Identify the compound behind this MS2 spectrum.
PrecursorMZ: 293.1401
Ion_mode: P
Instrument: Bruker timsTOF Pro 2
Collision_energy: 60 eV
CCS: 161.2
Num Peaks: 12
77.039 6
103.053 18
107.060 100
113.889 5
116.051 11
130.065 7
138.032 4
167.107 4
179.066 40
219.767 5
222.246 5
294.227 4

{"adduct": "[M+H]+", "formula": "C17H16N4O", "smiles": "N#Cc1ccc(CCC(=O)N2CCc3ncncc3C2)cc1"}
